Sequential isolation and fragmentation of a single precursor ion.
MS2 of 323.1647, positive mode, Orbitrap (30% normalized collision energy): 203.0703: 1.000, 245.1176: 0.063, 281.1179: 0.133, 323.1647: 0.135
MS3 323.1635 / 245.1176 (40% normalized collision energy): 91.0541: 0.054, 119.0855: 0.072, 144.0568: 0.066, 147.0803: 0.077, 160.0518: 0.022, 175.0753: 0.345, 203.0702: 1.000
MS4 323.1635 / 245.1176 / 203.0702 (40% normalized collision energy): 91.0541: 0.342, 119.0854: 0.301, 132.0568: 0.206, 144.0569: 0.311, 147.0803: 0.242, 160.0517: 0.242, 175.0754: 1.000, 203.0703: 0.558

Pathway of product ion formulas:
C21H23O3+, minus C6H6 gives C15H17O3+, minus C3H6 gives C12H11O3+
- What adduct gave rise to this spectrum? [M+H]+
- Which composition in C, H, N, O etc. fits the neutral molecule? C21H22O3
- Structure, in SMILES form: Cc1c(Cc2ccccc2)c(=O)oc2c(C)c(OC(C)C)ccc12
- Can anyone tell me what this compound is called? 3-benzyl-7-isopropoxy-4,8-dimethyl-2H-chromen-2-one
